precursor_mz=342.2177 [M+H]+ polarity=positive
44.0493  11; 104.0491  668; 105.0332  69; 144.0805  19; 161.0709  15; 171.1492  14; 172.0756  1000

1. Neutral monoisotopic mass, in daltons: 341.2103
2. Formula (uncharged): C20H27N3O2
3. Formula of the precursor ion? C20H28N3O2+
4. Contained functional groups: tertiary amine, benzene ring, piperazine
5. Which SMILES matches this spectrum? Cc1nc(-c2ccccc2)oc1CN1CCN(CC2CCCO2)CC1
6. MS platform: Orbitrap ID-X
7. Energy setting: NCE 60
